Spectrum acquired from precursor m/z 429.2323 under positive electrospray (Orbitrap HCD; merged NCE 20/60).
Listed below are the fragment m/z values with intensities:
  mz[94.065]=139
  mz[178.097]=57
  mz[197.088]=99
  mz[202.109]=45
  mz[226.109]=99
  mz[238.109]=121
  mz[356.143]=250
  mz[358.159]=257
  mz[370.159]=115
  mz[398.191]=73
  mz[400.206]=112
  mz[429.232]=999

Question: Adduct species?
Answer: [M+H]+
Question: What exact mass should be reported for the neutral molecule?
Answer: 428.2248
Question: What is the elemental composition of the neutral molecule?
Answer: C21H26F2N8
Question: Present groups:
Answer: secondary amine, pyridine, pyrrolidine, pyrazole, pyrimidine
Question: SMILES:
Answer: c1(N2CCC(F)(F)C2)nc(Nc2cc3c(cn2)cnn3C(C)C)cc(C2CCNC2)n1
